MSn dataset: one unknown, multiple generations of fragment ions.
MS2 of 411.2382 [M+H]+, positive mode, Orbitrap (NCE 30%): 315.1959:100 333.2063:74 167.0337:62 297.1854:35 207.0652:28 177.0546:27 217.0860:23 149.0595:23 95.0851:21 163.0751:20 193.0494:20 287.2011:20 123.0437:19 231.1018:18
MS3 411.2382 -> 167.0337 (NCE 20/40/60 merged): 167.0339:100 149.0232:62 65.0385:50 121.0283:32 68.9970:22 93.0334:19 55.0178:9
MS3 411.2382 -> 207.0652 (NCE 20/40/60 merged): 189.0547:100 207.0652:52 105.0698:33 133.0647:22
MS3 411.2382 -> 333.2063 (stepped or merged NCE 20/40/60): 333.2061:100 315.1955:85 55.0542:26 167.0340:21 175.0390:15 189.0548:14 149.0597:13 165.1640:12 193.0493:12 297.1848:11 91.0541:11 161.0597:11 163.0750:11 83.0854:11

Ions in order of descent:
C22H35O7+ -(C14H28O3)-> C8H7O4+
C22H35O7+ -(C11H24O3)-> C11H11O4+
C22H35O7+ -(C2H6O3)-> C20H29O4+
formula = C22H34O7
class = Fatty Acyls / Fatty alcohols
smiles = CC(=O)OC(CCCCCCCCCC(C)O)Cc1cc(O)cc(O)c1C(=O)O
name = 2-[(2R,12S)-2-acetyloxy-12-hydroxytridecyl]-4,6-dihydroxybenzoic acid
